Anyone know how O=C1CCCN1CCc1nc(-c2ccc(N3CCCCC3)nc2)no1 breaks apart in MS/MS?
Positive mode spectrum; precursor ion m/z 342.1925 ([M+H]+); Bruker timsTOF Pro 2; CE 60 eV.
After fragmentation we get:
148.051(95), 188.119(47), 201.078(100), 204.114(90), 227.093(60), 255.124(58), 257.140(57)
Collision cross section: 188.8
